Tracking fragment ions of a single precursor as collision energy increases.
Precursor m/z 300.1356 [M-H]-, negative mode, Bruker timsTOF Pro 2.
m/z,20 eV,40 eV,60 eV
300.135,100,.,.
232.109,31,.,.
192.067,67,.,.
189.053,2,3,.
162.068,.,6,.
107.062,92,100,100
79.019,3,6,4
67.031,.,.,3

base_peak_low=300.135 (C16H18N3O3-); base_peak_high=107.062 (C6H7N2-)
Q: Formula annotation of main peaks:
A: 232.109 C12H14N3O2-; 192.067 C10H10NO3-; 107.062 C6H7N2-
Q: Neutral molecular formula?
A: C16H19N3O3
Q: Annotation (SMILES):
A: Cc1cc(NC(=O)C(NC(=O)c2ccco2)C(C)C)ccn1
